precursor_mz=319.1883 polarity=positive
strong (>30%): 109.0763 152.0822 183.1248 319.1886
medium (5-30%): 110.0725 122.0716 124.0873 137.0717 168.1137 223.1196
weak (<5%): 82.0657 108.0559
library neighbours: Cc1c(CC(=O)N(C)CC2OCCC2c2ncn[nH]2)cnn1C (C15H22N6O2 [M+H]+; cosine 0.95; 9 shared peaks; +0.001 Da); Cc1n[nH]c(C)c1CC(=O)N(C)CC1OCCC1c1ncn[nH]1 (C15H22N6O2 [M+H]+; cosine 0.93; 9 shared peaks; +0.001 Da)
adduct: [M+H]+
formula: C15H22N6O2
fragments: 183.1248 C8H15N4O+; 168.1137 C8H14N3O+; 152.0822 C7H10N3O+; 137.0717 C7H9N2O+; 124.0873 C6H10N3+; 122.0716 C6H8N3+; 110.0725 C5H8N3+; 109.0763 C6H9N2+
smiles: C1(c2ncn[nH]2)CCOC1CN(C)C(=O)Cn1nc(C)cc1C
name: 2-(3,5-dimethyl-1H-pyrazol-1-yl)-N-methyl-N-{[(2S,3S)-3-(1H-1,2,4-triazol-5-yl)oxolan-2-yl]methyl}acetamide
instrument: Bruker timsTOF Pro 2
collision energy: stepped 20/40/60 eV
ccs: 172.0
